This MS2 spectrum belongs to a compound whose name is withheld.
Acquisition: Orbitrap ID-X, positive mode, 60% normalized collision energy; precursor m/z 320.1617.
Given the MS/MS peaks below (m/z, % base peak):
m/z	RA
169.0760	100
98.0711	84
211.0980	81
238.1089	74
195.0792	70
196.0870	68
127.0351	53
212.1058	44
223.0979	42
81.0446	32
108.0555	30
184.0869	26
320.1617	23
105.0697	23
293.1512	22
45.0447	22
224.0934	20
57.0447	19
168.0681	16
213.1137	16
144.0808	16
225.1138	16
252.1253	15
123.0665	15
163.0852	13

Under [M+H]+, neutral M equals 320.1617 - 1.0073 = 319.1544 Da.
5 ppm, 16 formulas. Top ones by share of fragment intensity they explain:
C9H18F5N7 +0.1 ppm, 65%
C13H22FN3O5 +0.2 ppm, 65%
C17H17N7 -0.4 ppm, 94%
C9H21N9O2S +1.7 ppm, 97%
C14H18FN7O -4.0 ppm, 79%
Candidate C17H17N7 preferred (-0.4 ppm, RDBE 13); candidates such as C9H21N9O2S achieve the same coverage only with more heteroatom kinds.
Assigned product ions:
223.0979 C13H11N4+, loss of C4H7N3
211.0980 C12H11N4+, loss of C5H7N3
105.0697 C8H9+, loss of C9H9N7
98.0711 C4H8N3+, loss of C13H10N4
81.0446 C4H5N2+, loss of C13H13N5
Structural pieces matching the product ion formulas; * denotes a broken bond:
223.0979 *c1ncnc2c1cnn2-c1cccc(C)c1C
105.0697 *c1cccc(C)c1C
98.0711 *n1nc(C)cc1N
81.0446 *c1cc(C)nn1*
These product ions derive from Cc1cc(N)n(-c2ncnc3c2cnn3-c2cccc(C)c2C)n1, molecular formula C17H17N7.
